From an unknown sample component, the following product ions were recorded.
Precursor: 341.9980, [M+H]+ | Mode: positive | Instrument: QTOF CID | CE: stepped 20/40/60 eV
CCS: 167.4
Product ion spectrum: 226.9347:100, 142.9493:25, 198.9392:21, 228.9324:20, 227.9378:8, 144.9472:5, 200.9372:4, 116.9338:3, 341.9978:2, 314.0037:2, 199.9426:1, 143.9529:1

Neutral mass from [M+H]+: 341.9980 - 1.0073 = 340.9907 Da.
The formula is C13H12BrNO5 (+2.5 ppm, RDBE 8).
MS2 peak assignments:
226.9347 C8H4BrO3+, loss of C5H9NO2
198.9392 C7H4BrO2+, loss of C6H9NO3
142.9493 C5H4Br+, loss of C8H9NO5
Likely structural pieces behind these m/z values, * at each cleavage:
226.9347 *C(=O)c1cc(Br)c2c(c1)OCO2
198.9392 *c1cc(Br)c2c(c1)OCO2
Here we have 7-bromo-N-(3-methyl-2-oxooxolan-3-yl)-1,3-dioxaindane-5-carboxamide, C13H12BrNO5, whose SMILES is CC1(NC(=O)c2cc(Br)c3c(c2)OCO3)CCOC1=O.
